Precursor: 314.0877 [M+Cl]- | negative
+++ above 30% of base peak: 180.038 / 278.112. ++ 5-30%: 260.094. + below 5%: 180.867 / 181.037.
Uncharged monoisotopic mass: 279.1183. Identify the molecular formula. C14H15F2N3O. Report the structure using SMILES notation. OC1CCCC1CNc1cnc2cc(F)c(F)cc2n1. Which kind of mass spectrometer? Bruker timsTOF Pro 2. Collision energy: 40 eV. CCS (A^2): 170.6.
